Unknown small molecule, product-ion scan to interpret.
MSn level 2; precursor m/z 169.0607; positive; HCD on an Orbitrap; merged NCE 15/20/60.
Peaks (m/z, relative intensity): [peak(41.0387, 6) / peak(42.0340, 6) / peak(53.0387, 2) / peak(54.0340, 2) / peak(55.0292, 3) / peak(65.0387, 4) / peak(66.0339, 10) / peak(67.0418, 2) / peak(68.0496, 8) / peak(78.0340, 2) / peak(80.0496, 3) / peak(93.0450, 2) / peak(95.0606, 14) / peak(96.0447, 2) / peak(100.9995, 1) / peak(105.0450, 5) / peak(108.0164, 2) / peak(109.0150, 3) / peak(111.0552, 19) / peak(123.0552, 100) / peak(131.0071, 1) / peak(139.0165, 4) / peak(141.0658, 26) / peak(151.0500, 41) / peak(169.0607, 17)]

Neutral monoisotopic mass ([M+H]+): 169.0607 - 1.0073 = 168.0534 Da
Within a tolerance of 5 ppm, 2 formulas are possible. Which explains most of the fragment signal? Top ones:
C7H8N2O3 -0.4 ppm, 96%
C5H10F2N2S +0.9 ppm, 11%
Discriminating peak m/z 123.0552: C7H8N2O3 explains as C6H7N2O+; C5H10F2N2S has no candidate.
C7H8N2O3 was retained as the molecular formula: -0.4 ppm, RDBE 5, best fragment agreement.
The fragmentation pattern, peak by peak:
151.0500 C7H7N2O2+, loss of water (H2O)
141.0658 C6H9N2O2+, loss of carbon monoxide (CO)
123.0552 C6H7N2O+, loss of formic acid (or H2O + CO) (CH2O2)
111.0552 C5H7N2O+, loss of C2H2O2
105.0450 C6H5N2+, loss of CH4O3
95.0606 C5H7N2+, loss of C2H2O3
The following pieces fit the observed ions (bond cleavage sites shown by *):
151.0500 *C(=O)Cn1nc(C)ccc1=O
123.0552 *Cn1nc(C)ccc1=O
111.0552 *n1nc(C)ccc1=O
Note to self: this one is Cc1ccc(=O)n(CC(=O)O)n1, C7H8N2O3.
